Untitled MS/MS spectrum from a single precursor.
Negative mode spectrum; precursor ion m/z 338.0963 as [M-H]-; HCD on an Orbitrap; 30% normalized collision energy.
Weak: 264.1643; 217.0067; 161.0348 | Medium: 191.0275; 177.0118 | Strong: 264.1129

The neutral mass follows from [M-H]- as 338.0963 + 1.0073 = 339.1036 Da.
Got 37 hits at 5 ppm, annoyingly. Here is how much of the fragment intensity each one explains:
C18H17N3O2S -1.7 ppm, 99%
C9H19FN7O2PS -2.0 ppm, 99%
C13H17F4N3OS +2.2 ppm, 94%
C11H14FN9OS +2.9 ppm, 94%
Equal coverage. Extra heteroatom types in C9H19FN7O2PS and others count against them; C18H17N3O2S stands (-1.7 ppm, RDBE 12).
Can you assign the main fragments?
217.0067 C10H5N2O2S-, loss of C8H11N
191.0275 C9H7N2OS-, loss of C9H9NO
177.0118 C8H5N2OS-, loss of C10H11NO
Fragment-to-structure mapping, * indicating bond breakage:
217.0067 *C(=O)CSc1nc(=O)c2ccccc2[nH]1
191.0275 *CSc1nc(=O)c2ccccc2[nH]1
177.0118 *Sc1nc(=O)c2ccccc2[nH]1
Candidate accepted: Cc1cccc(C)c1NC(=O)CSc1nc(=O)c2ccccc2[nH]1, C18H17N3O2S.
